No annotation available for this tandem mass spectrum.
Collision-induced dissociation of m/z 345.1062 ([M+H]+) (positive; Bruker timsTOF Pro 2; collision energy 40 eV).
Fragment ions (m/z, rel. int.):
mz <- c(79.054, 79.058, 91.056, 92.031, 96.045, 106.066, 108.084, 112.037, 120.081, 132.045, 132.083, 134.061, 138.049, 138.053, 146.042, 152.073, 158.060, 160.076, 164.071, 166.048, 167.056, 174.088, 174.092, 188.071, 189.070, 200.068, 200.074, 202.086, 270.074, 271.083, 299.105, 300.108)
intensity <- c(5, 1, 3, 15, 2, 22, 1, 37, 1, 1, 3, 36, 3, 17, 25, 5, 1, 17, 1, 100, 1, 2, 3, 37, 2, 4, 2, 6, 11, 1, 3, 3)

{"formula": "C15H15F3N2O4", "rdbe": "8", "name": "2-{3-[5-oxo-1-(2,2,2-trifluoroethyl)pyrrolidine-3-amido]phenyl}acetic acid", "smiles": "O=C(O)Cc1cccc(NC(=O)C2CC(=O)N(CC(F)(F)F)C2)c1"}
